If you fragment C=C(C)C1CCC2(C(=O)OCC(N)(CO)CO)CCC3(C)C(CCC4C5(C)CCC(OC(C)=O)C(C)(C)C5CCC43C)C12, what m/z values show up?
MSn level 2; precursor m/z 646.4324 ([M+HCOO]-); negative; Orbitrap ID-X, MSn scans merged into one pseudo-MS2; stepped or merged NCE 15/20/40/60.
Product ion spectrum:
44.9979 48 CHO2-
406.1890 9
474.0200 12
533.0941 100
646.4314 95
